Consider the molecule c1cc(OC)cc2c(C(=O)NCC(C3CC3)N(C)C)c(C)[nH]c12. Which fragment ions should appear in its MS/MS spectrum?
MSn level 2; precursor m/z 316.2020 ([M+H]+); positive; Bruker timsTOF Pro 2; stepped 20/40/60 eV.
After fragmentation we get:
```
117.058, 10% (C8H7N+)
129.139, 2% (C7H17N2+)
145.053, 20% (C9H7NO+)
160.076, 6% (C10H10NO+)
173.048, 25% (C10H7NO2+)
188.071, 100% (C11H10NO2+)
271.145, 29% (C16H19N2O2+)
316.202, 9% (C18H26N3O2+)
```
